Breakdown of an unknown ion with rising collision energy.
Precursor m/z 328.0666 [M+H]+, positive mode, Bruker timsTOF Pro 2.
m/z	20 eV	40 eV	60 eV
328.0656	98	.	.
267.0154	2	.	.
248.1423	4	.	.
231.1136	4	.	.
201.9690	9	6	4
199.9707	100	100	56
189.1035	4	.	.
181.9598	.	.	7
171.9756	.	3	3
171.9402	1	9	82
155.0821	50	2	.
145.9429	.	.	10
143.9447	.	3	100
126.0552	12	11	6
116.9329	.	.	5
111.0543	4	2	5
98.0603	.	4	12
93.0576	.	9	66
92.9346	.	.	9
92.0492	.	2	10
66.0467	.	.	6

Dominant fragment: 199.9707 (C7H7BrNO+) at low energy, 143.9447 (C4H3BrN+) at high energy.
- Assign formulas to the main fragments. 199.9707 C7H7BrNO+; 171.9402 C5H3BrNO+; 155.0821 C7H11N2O2+; 143.9447 C4H3BrN+; 126.0552 C6H8NO2+; 98.0603 C5H8NO+; 93.0576 C6H7N+
- Elemental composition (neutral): C13H18BrN3O2
- Structure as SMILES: CCn1cc(Br)cc1C(=O)N1CCOC2CNCC21
